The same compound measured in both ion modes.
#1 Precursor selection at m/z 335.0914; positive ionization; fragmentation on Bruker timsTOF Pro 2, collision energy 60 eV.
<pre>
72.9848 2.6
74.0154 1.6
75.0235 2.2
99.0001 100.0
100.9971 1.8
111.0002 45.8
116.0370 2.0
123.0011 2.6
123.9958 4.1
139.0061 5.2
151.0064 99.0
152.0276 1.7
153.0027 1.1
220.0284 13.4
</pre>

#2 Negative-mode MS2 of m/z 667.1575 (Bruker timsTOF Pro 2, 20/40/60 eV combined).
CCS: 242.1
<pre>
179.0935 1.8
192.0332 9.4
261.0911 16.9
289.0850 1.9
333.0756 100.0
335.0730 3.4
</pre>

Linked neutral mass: 334.0841 from 335.0914 as [M+H]+, 334.0824 from 667.1575 as [2M-H]-
formula: C15H15ClN4O3
fragments: from the [M+H]+ precursor, 220.0284 C10H7ClN3O+; 111.0002 C6H4Cl+
smiles: Cc1nc(C(=O)N(CC(=O)O)C2CC2)nn1-c1ccc(Cl)cc1
